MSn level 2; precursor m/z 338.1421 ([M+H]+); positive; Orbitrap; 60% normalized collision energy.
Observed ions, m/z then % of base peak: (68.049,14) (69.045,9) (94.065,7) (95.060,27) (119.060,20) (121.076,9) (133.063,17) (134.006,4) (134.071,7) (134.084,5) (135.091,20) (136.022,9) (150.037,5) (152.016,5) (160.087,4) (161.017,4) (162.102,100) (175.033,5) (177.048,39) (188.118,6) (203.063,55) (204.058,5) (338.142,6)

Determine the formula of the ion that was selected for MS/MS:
C18H20N5S+
Loss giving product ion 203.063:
C7H9N3
Formula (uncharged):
C18H19N5S
Q: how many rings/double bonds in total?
12
Candidate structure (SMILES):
N1(c2nsc3ccccc23)CCN(c2ccnc(C3CC3)n2)CC1
